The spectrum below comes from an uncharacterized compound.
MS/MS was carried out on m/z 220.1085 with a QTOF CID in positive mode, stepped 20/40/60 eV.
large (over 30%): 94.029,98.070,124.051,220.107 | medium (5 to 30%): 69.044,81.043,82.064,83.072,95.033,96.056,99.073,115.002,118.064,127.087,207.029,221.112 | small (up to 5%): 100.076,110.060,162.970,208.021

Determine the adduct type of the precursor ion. [M+H-CH3OH]+. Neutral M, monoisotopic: 251.1270. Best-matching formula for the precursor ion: C11H14N3O2+. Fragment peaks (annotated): 127.087 C6H11N2O+; 94.029 C5H4NO+; 82.064 C5H8N+; 81.043 C4H5N2+; 69.044 C3H5N2+. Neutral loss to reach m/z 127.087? C5H3NO. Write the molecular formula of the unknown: C12H17N3O3. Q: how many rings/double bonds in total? 6. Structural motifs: amide, methoxy, pyrrolidine. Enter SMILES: COCC1(C(N)=O)CCCN1C(=O)c1cc[nH]c1. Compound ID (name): 2-(methoxymethyl)-1-(1H-pyrrole-3-carbonyl)pyrrolidine-2-carboxamide.
